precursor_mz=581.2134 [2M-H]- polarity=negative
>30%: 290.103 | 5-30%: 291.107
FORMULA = C15H17NO5
FRAGMENTS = 290.103 C15H16NO5-
INSTRUMENT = Bruker timsTOF Pro 2
COLLISION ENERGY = 20 eV
CCS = 232.3
